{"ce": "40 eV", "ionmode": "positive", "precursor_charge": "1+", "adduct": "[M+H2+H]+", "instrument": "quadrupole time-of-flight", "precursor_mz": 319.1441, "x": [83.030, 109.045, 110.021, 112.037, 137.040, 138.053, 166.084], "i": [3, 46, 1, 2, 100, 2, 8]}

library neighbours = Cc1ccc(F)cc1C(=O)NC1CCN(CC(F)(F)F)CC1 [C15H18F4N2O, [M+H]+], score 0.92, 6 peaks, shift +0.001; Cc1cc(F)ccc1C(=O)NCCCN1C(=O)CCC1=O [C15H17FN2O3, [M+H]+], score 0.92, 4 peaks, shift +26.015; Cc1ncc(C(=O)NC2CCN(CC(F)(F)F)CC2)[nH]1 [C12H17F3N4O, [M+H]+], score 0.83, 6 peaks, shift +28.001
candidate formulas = C12H20N4O4S (+2.0 ppm), C17H17FN2O3 (-3.6 ppm), C14H18F2N2O4 (-7.2 ppm), C18H15F3N2 (+7.7 ppm), C10H19F3N4O2S (+9.8 ppm); 53 CHNOPSFCl formulas within 10 ppm
formula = C17H17FN2O3
diagnostic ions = 109.045 = fluorobenzyl
smiles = O=C(NC1COc2ccc(F)cc2C1)c1noc2c1CCCC2
